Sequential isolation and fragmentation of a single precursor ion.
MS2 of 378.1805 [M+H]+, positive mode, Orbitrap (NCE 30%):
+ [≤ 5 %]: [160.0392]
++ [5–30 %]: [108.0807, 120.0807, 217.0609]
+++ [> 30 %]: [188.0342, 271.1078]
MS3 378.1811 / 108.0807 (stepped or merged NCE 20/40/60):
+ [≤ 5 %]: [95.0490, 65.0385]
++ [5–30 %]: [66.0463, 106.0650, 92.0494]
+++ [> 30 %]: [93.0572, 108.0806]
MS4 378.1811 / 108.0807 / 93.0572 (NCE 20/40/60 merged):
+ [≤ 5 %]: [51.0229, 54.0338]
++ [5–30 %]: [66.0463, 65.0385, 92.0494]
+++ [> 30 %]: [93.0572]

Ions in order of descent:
C22H24N3O3+, minus C15H14N2O3 gives C7H10N+, minus CH3 gives C6H7N+
Formula: C22H23N3O3
Smiles: CN1C(=O)c2ccc(C(=O)N3CCC(N(C)c4ccccc4)CC3)cc2C1=O
